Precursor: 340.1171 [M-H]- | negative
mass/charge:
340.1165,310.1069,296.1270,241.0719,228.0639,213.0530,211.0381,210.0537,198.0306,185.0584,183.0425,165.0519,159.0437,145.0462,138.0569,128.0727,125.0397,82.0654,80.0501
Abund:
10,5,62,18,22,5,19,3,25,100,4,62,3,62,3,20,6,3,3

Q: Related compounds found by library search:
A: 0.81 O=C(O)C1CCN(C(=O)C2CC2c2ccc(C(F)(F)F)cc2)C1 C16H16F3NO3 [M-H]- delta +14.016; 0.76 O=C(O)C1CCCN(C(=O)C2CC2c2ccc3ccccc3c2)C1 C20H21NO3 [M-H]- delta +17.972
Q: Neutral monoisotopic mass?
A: 341.1239
Q: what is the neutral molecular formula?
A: C17H18F3NO3
Q: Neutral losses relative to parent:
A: CO2 (carbon dioxide) to 296.1270
Q: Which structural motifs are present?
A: carboxylic acid, amide, benzene ring, pyrrolidine, trifluoromethyl
Q: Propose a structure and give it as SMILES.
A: CC1(C(=O)O)CCN(C(=O)C2CC2c2ccc(C(F)(F)F)cc2)C1
Q: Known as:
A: 3-methyl-1-{2-[4-(trifluoromethyl)phenyl]cyclopropanecarbonyl}pyrrolidine-3-carboxylic acid
Q: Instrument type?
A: Bruker timsTOF Pro 2
Q: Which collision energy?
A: 40 eV
Q: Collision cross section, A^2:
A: 191.4
